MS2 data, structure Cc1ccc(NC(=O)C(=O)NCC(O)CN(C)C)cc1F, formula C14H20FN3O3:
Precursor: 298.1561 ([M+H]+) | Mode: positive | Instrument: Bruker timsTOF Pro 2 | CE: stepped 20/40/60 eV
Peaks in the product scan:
71.0731/0.02 72.0808/0.04 84.0809/0.63 97.0448/0.04 109.0453/0.03 124.0562/0.13 126.0713/0.04 127.0870/0.04 145.0978/0.20 152.0511/0.05 209.0723/0.02 235.0886/0.04 253.0990/0.23 280.1464/0.09 298.1567/1.00
Collision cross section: 176.1
